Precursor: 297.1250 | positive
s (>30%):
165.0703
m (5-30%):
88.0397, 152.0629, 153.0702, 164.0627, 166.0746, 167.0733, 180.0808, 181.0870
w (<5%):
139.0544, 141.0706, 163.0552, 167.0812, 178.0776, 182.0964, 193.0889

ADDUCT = [M+H]+
CANDIDATE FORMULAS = C14H17FN2O4 (+1.6 ppm), C11H18F2N2O5 (-2.2 ppm), C17H16N2O3 (+5.5 ppm); 34 CHNOPSFCl formulas within 10 ppm
FORMULA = C17H16N2O3
SMILES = COC(=O)NCC(=O)Nc1ccc2c(c1)Cc1ccccc1-2
NAME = methyl N-{[(9H-fluoren-2-yl)carbamoyl]methyl}carbamate
INSTRUMENT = Bruker timsTOF Pro 2
COLLISION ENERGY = 60 eV
